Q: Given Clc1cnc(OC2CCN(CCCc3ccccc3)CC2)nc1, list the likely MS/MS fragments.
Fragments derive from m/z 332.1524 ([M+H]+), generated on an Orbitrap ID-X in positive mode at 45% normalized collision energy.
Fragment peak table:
         m/z    INTENSITY
     44.0493           93
     91.0539           29
     98.0961          100
    135.0439           35
    148.1118           29
    202.1588           64
    247.0896           12
    332.1522           57
